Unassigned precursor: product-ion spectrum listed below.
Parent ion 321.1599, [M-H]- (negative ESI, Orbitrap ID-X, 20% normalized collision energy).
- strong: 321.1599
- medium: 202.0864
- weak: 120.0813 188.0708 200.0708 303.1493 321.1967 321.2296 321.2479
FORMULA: C20H22N2O2
SMILES: Cc1cccc(C)c1NC(=O)C1CC(=O)N(Cc2ccccc2)C1
